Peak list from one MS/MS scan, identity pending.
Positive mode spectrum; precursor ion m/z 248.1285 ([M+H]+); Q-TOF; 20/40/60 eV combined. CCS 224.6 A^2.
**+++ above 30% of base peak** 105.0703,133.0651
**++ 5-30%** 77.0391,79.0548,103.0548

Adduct [M+H]+ -> M = 248.1285 - 1.0073 = 247.1212 Da
9 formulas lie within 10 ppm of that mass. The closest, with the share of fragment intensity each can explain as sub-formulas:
C14H17NO3 +1.5 ppm, 100%
C8H18N5O2P +5.7 ppm, 93%
C7H14FN7O2 +7.8 ppm, 100%
C12H14FN5 -8.5 ppm, 100%
The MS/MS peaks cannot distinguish C14H17NO3 from C12H14FN5. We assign C14H17NO3 (+1.5 ppm error, RDBE 7).
The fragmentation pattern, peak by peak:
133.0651 C9H9O+, loss of C5H9NO2
105.0703 C8H9+, loss of C6H9NO3
103.0548 C8H7+, loss of C6H11NO3
77.0391 C6H5+, loss of C8H13NO3; phenyl
Interpreted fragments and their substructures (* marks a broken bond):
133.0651 *C(=O)c1cc(C)cc(C)c1
105.0703 *c1cc(C)cc(C)c1
103.0548 *c1cc(C)cc(C)c1
It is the C14H17NO3 compound drawn as C=CCN(CC(=O)O)C(=O)c1cc(C)cc(C)c1.
